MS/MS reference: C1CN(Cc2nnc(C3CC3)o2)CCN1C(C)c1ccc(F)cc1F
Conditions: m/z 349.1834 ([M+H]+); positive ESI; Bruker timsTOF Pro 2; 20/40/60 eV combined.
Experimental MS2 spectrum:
s (>30%)	141.051, 99.092, 239.136, 349.184, 209.140, 101.039
m (5-30%)	121.045, 70.065
w (<5%)	75.023, 84.068, 129.045, 182.078, 97.076
